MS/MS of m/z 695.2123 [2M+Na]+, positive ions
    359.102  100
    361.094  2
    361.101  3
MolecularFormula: C14H19F3N2O2S. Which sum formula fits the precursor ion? C28H38F6N4NaO4S2+. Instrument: Bruker timsTOF Pro 2. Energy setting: 20/40/60 eV combined. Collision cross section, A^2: 247.2.
